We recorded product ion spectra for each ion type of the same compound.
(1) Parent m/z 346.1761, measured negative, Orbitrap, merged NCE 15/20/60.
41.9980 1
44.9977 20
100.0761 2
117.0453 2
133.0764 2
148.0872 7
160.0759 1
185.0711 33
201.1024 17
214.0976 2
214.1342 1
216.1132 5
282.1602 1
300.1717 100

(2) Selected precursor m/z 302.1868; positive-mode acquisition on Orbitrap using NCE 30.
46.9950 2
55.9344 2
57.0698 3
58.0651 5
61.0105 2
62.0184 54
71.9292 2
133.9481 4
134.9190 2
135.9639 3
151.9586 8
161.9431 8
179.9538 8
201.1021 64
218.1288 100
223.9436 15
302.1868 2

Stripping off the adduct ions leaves 301.1779 from 346.1761 as [M+HCOO]-; 301.1795 from 302.1868 as [M+H]+.
FORMULA	C17H23N3O2
FRAGMENTS	from the [M+HCOO]- precursor, 300.1717 C17H22N3O2-; 216.1132 C12H14N3O-; 201.1024 C12H13N2O-; 185.0711 C11H9N2O-; 148.0872 C8H10N3-
SMILES	CCCCC(=O)NN=C(C)c1cccc(NC(=O)C2CC2)c1
